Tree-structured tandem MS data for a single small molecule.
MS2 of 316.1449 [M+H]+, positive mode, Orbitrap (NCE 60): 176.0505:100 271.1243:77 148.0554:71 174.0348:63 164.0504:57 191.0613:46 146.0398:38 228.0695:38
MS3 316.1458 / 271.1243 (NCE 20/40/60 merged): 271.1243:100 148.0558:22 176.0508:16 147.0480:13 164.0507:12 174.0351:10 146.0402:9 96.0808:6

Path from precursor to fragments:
C17H19FN3O2+, minus CH3NO gives C16H16FN2O+
Assigned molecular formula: C17H18FN3O2
Give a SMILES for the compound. NC(=O)C1(NC(=O)c2cnc3ccc(F)cc3c2)CCCCC1
